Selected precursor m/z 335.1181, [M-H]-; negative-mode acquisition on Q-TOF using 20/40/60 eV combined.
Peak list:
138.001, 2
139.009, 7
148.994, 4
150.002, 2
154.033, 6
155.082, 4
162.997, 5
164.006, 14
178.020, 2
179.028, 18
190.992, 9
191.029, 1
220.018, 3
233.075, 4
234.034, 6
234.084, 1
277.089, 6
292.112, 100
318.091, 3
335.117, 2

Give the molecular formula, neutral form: C15H20N4O3S
functional_groups: amide, methoxy, urea, benzene ring, thiazole
What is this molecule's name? 2-(carbamoylamino)-N-(4-methoxy-1,3-benzothiazol-2-yl)hexanamide
Structure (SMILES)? CCCCC(NC(N)=O)C(=O)Nc1nc2c(OC)cccc2s1
